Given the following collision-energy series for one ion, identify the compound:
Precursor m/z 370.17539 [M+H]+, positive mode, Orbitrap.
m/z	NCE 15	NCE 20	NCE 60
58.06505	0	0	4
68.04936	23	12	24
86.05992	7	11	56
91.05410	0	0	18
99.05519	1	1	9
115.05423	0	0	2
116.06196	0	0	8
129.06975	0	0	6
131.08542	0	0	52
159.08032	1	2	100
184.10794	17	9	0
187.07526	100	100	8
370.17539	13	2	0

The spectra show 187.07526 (C12H11O2+) as the strongest signal at low energy, with 159.08032 (C11H11O+) taking its place at high energy.
Q: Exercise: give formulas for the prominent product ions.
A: 187.07526 C12H11O2+; 184.10794 C8H14N3O2+; 159.08032 C11H11O+; 131.08542 C10H11+; 86.05992 C4H8NO+; 68.04936 C4H6N+
Q: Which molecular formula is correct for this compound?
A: C20H23N3O4
Q: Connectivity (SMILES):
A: CCc1nnc(C2CC(O)CN2C(=O)Cc2coc3cc(C)c(C)cc23)o1
